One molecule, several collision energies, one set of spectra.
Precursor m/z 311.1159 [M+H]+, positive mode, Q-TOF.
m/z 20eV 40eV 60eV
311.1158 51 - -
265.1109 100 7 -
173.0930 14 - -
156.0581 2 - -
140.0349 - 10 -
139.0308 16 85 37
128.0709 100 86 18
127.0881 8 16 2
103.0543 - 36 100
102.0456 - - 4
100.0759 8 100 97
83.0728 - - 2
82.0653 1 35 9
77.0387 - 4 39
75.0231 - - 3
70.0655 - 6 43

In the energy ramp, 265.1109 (C14H18ClN2O+) starts as the base peak and 103.0543 (C8H7+) ends as it.
1. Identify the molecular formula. C15H19ClN2O3
2. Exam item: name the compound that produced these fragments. 1-({[1-(2-chlorophenyl)ethyl]carbamoyl}methyl)pyrrolidine-2-carboxylic acid
3. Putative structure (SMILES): CC(NC(=O)CN1CCCC1C(=O)O)c1ccccc1Cl
